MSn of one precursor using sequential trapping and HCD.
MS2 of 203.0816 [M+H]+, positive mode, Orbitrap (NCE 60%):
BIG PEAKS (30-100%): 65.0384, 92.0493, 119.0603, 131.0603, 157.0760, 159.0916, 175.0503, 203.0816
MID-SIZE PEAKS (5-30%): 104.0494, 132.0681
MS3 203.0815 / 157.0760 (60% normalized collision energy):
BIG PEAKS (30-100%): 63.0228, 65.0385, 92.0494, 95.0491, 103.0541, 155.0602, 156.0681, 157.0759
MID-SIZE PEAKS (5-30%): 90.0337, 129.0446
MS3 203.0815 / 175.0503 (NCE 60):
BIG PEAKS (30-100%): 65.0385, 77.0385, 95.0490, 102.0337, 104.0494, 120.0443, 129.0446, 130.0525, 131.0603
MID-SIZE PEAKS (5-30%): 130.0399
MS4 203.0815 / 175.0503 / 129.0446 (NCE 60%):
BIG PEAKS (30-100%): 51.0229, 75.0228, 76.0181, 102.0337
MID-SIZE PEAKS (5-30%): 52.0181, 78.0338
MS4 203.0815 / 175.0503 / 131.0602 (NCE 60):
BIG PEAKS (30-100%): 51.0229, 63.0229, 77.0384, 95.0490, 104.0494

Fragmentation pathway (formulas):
C11H11N2O2+, minus CH2O2 gives C10H9N2+
C11H11N2O2+, minus C2H4 gives C9H7N2O2+, minus CH2O2 gives C8H5N2+
C11H11N2O2+, minus C2H4 gives C9H7N2O2+, minus CO2 gives C8H7N2+
1. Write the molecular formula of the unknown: C11H10N2O2
2. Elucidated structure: O=C(O)c1ccc2nc3n(c2c1)CCC3
